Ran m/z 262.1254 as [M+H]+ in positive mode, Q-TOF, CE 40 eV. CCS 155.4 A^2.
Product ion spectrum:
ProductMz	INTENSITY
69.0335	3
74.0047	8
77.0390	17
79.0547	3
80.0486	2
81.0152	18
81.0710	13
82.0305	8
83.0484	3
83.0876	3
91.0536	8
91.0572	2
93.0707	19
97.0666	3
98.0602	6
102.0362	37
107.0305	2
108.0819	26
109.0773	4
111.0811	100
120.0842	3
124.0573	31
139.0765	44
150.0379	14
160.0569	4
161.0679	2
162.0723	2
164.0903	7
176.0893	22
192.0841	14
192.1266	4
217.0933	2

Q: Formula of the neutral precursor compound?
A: C12H17F2NO3
Q: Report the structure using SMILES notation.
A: C=C(C)C1OCCC1C(=O)N1CC(OC(F)F)C1
